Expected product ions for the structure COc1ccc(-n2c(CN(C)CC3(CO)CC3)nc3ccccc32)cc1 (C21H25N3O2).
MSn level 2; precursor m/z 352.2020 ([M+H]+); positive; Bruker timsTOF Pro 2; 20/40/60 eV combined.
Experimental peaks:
352.203 (rel. int. 999) C21H26N3O2+
334.192 (rel. int. 120) C21H24N3O+
268.145 (rel. int. 64) C16H18N3O+
237.103 (rel. int. 715) C15H13N2O+
225.103 (rel. int. 294) C14H13N2O+
222.079 (rel. int. 126) C14H10N2O+
210.080 (rel. int. 53) C13H10N2O+
206.084 (rel. int. 532) C14H10N2+
205.076 (rel. int. 78) C14H9N2+
194.084 (rel. int. 109) C13H10N2+
193.076 (rel. int. 114) C13H9N2+
128.107 (rel. int. 228) C7H14NO+
CCS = 187.1
